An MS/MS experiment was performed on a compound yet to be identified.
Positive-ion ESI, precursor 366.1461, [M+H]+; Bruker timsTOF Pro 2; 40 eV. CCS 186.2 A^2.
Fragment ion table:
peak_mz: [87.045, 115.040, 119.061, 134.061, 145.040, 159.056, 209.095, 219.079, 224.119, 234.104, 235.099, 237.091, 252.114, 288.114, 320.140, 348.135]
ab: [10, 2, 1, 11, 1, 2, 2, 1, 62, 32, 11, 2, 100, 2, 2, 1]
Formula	C20H19N3O4
Smiles	Cc1ccc(-c2nc3ccccc3nc2O)c(NC(=O)CCCC(=O)O)c1
